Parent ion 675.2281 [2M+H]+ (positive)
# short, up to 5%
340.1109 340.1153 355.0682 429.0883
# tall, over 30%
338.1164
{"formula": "C15H19N3O4S", "instrument": "Bruker timsTOF Pro 2", "collision_energy": "20 eV", "ccs": "241.7"}
